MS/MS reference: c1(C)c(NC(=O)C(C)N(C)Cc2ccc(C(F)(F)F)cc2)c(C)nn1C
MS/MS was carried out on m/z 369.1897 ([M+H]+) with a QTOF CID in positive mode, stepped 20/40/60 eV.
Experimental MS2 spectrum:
159.0421 100
216.1002 95
369.1903 29
109.0449 9
180.1136 4
152.1187 3
109.0763 3
126.1027 3
CCS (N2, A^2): 187.9
